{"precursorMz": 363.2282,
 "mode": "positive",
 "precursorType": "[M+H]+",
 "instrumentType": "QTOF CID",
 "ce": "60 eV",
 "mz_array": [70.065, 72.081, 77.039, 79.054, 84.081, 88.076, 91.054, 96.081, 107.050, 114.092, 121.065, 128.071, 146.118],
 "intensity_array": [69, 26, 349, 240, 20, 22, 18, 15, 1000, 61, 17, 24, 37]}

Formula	C20H30N2O4
Smiles	O(c1ccccc1CNC(=O)N1CC(C)OC(COC)C1)C1CCCC1
